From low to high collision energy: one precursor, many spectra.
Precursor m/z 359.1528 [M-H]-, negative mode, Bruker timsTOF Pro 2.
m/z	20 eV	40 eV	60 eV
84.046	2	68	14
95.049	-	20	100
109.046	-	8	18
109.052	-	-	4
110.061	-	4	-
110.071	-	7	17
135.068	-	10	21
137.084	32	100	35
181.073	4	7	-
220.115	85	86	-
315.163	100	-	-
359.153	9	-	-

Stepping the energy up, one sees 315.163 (C17H20FN4O-) lose its lead to 95.049 (C6H7O-).
Question: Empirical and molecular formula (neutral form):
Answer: C18H21FN4O3
Question: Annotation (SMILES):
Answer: Cc1nnc2n1CC(C(=O)O)N(C(=O)CC(C)Cc1cccc(F)c1)C2
